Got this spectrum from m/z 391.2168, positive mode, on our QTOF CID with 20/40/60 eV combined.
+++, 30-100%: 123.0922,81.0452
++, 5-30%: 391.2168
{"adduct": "[M+H]+", "neutral_mass": "390.2089", "formula": "C20H30N4O2S", "smiles": "CCCn1cc(CN2CCCN(S(=O)(=O)CCc3ccccc3)CC2)cn1", "name": "1-(2-phenylethanesulfonyl)-4-[(1-propyl-1H-pyrazol-4-yl)methyl]-1,4-diazepane"}
